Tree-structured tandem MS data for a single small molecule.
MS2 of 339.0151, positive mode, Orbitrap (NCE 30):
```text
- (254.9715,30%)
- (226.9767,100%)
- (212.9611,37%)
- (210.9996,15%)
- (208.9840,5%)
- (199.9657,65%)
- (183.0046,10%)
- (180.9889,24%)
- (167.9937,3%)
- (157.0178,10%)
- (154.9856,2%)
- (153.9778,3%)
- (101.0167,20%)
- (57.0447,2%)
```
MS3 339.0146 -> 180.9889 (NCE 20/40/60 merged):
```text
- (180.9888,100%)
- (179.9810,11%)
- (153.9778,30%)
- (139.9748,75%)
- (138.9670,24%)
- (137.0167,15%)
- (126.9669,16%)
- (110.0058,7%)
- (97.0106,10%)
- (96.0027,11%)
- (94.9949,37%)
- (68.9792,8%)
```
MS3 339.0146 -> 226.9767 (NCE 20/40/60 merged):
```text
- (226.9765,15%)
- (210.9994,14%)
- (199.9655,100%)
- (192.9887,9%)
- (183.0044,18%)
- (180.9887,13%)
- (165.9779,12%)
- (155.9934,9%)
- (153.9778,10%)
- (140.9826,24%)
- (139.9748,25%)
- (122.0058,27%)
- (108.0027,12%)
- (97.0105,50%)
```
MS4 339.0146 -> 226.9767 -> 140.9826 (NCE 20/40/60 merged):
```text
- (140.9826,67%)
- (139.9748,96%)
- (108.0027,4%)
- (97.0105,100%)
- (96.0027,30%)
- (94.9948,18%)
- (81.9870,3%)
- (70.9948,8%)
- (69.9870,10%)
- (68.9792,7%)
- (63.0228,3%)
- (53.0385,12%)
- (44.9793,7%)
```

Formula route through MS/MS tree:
C11H11N6OS3+ -(C4H6N4OS)-> C7H5N2S2+
C11H11N6OS3+ -(C3H4N4O)-> C8H7N2S3+
Selected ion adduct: [M+H]+. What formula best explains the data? C11H10N6OS3. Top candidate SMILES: Cn1nnnc1SCC(=O)Nc1nc(-c2cccs2)cs1.
